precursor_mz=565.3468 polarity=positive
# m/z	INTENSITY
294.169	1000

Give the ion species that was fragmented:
[2M+Na]+
Provide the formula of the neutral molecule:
C14H25NO4
Instrument:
Bruker timsTOF Pro 2
Which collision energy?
20/40/60 eV combined
Collision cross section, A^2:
245.2
